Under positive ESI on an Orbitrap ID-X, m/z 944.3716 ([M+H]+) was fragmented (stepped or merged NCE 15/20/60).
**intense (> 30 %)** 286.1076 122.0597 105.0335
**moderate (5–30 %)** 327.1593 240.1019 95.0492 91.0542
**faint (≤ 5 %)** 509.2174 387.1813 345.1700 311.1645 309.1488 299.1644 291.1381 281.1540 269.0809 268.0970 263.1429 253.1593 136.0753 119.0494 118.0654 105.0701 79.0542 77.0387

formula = C50H57NO17
smiles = CC(=O)OC12COC1CC(OC1OCC(O)C(O)C1O)C1(C)C(=O)C(O)C3=C(C)C(OC(=O)C(O)C(NC(=O)c4ccccc4)c4ccccc4)CC(O)(C(OC(=O)c4ccccc4)C21)C3(C)C
name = 10-Deacetyl-7-xylosyl Paclitaxel
main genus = Taxus
